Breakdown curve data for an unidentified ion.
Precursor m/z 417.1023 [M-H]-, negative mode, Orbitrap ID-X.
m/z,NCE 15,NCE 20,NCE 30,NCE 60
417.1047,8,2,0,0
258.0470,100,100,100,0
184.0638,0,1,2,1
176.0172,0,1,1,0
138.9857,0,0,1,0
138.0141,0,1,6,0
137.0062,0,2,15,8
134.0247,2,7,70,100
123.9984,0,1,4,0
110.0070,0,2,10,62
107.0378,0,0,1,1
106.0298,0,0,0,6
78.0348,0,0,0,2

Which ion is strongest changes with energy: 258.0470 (C13H10N2O2S-) at the low end, 134.0247 (C7H4NO2-) at the high end.
Annotate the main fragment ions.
258.0470 C13H10N2O2S-; 137.0062 C7H5OS-; 134.0247 C7H4NO2-; 110.0070 C5H4NS-
Molecular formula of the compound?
C22H18N4O3S
Elucidated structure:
O=C(CSc1ccncc1)Nc1ccc(OCc2nnc(-c3ccccc3)o2)cc1
Substance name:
N-{4-[(5-PHENYL-1,3,4-OXADIAZOL-2-YL)METHOXY]PHENYL}-2-(PYRIDIN-4-YLSULFANYL)ACETAMIDE
